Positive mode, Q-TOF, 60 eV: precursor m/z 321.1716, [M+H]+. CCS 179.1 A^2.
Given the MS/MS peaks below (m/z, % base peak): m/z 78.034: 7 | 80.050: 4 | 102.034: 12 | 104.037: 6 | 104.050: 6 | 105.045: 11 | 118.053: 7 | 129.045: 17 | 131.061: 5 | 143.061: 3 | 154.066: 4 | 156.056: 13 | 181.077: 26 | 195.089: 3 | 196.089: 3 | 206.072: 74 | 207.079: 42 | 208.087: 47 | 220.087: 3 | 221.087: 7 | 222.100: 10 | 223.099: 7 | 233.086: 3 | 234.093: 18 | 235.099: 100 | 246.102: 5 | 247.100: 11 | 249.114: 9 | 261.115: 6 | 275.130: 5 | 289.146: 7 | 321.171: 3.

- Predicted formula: C19H20N4O
- Proposed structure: c1cccc2nc(-c3cccnc3)nc(N3CCC(COC)C3)c12
